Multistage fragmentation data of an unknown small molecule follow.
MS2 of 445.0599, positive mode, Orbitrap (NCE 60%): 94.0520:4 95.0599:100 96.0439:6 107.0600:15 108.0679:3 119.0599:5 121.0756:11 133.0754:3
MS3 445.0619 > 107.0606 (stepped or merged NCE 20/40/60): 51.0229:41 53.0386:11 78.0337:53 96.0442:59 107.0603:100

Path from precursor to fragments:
C17H16F3N4O3S2+ -(C11H9F3N2O3S2)-> C6H7N2+
Adduct: [M+H]+
Q: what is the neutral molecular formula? C17H15F3N4O3S2
Proposed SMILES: O=S(=O)(c1ccc(-c2cc(C(F)(F)F)on2)s1)N1CCN(c2ccccn2)CC1
What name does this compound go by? 1-(PYRIDIN-2-YL)-4-({5-[5-(TRIFLUOROMETHYL)-1,2-OXAZOL-3-YL]THIOPHEN-2-YL}SULFONYL)PIPERAZINE
